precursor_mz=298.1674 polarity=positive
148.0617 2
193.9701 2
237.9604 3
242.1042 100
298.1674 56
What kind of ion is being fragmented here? [M+H]+. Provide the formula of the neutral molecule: C16H19N5O. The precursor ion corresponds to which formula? C16H20N5O+. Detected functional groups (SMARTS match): phenol, benzene ring, pyrazole, pyrimidine. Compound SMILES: CC(C)(C)n1nc(Cc2ccccc2O)c2c(N)ncnc21. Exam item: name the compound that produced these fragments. 2OH-BNPP1. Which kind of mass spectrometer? Orbitrap ID-X. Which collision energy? 20% (normalized).
